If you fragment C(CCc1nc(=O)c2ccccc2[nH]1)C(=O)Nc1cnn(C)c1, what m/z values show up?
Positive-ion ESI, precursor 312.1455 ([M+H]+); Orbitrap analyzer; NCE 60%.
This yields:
55.018(0.09) 98.071(0.07) 120.044(0.02) 134.071(0.13)
152.082(0.04) 161.071(0.04) 173.071(0.16) 187.087(1.00)
215.082(0.06)
